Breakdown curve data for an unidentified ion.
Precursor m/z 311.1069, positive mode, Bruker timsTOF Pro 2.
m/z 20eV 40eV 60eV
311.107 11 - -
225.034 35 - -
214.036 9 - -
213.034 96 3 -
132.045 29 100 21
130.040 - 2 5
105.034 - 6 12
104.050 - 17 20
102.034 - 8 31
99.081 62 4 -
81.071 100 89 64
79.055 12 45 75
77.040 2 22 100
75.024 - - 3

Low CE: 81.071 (C6H9+) most intense. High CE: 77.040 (C6H5+) most intense.
adduct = [M+H]+
fragments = 225.034 C9H9N2O3S+; 213.034 C8H9N2O3S+; 132.045 C8H6NO+; 104.050 C7H6N+; 102.034 C7H4N+; 99.081 C6H11O+; 81.071 C6H9+; 79.055 C6H7+
formula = C14H18N2O4S
smiles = N(C1CCCOCC1)S(=O)(=O)Cc1noc2ccccc12
name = 1-(1,2-benzoxazol-3-yl)-N-(oxepan-4-yl)methanesulfonamide
